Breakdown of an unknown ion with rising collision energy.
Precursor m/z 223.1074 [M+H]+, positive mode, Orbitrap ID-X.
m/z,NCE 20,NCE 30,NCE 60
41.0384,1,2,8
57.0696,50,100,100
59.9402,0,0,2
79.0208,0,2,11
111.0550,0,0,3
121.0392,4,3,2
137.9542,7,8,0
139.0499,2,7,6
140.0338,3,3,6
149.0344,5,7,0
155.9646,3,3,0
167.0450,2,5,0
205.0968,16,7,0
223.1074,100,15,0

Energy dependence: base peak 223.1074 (C11H15N2O3+) at low CE -> 57.0696 (C4H9+) at high CE.
Fragmentation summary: 205.0968 C11H13N2O2+, 57.0696 C4H9+
So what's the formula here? C11H14N2O3
Top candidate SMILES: CC(C)(C)C(=O)Nc1ccc(C(=O)O)cn1
